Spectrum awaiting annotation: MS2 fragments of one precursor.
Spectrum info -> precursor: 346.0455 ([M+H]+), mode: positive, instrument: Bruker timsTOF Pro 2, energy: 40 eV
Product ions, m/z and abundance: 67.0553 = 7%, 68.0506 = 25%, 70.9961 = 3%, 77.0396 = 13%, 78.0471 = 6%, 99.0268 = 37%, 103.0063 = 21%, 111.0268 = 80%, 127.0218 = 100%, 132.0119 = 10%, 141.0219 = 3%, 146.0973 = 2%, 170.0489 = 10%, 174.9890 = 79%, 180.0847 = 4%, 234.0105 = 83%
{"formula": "C13H16ClN3O2S2", "smiles": "Cc1cc(C)c(S(=O)(=O)N2CCC(n3cc(Cl)cn3)C2)s1"}
